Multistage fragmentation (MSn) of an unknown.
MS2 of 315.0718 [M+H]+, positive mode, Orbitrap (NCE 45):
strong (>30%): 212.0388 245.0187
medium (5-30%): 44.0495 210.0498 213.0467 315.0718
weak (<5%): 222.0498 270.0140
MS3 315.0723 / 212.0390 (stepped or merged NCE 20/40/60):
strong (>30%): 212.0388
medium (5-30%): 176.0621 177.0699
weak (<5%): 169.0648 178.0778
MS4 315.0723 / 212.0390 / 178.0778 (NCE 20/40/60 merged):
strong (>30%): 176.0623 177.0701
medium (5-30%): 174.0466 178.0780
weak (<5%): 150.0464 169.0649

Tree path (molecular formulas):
C17H16ClN2S+, minus C3H7N2S gives C14H9Cl+
Q: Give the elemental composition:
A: C17H15ClN2S
Q: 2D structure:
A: Clc1ccc2c(c1)C(C1=NCCN1)c1ccccc1CS2
